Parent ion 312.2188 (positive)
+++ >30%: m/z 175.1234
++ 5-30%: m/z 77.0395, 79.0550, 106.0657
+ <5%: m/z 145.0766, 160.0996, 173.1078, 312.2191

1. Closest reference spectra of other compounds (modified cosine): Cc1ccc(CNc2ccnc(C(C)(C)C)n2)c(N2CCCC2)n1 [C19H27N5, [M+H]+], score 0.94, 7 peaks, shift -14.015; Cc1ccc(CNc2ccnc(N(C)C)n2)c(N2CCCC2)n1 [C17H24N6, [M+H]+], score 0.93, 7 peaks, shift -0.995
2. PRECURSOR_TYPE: [M+H]+
3. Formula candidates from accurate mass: C18H25N5 (+1.7 ppm), C17H30ClN3 (-4.2 ppm), C14H31ClFN3O (-7.9 ppm); 13 CHNOPSFCl formulas within 10 ppm
4. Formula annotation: C18H25N5
5. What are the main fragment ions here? 175.1234 C11H15N2+, 160.0996 C10H12N2+, 106.0657 C7H8N+, 77.0395 C6H5+
6. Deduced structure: Cc1ccc(CNc2ccnc(C(C)C)n2)c(N2CCCC2)n1
7. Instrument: Bruker timsTOF Pro 2
8. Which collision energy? stepped 20/40/60 eV
9. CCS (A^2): 183.8
